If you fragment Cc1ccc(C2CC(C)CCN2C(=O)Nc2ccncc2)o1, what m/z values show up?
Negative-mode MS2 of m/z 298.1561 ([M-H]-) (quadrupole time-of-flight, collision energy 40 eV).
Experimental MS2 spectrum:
strong (>30%): 136.114 [C9H14N-] 178.124 [C11H16NO-]
medium (5-30%): 160.112 [C11H14N-]
weak (<5%): 134.097 [C9H12N-]
Ion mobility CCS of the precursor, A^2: 179.8
